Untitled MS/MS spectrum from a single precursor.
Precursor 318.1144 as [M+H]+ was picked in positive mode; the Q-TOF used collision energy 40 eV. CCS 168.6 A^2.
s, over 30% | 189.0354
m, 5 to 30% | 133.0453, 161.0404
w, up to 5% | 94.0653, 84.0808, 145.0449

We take [M+H]+, so the intact neutral weighs 318.1144 - 1.0073 = 317.1071 Da.
Taking C17H16FNO4 from the 52 candidates at 10 ppm (+2.5 ppm error, RDBE 10).
Working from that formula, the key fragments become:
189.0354 C11H6FO2+, loss of C6H11NO2
161.0404 C10H6FO+, loss of C7H11NO3
133.0453 C9H6F+, loss of C8H11NO4
Substructures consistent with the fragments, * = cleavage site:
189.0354 *C(=O)c1occc1-c1ccc(F)cc1
161.0404 *c1occc1-c1ccc(F)cc1
Taken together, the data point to O=C(O)C1CCCN(C(=O)c2occc2-c2ccc(F)cc2)C1 (C17H16FNO4).
